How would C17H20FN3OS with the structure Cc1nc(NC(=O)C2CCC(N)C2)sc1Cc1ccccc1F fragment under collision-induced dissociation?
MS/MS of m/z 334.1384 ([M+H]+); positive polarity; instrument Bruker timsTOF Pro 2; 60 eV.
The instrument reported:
[83.0297, 5.5];
[109.0458, 100.0];
[112.0767, 5.1];
[114.0255, 2.7];
[127.0549, 2.7];
[146.0538, 7.1];
[147.0606, 4.1];
[223.0710, 33.6]
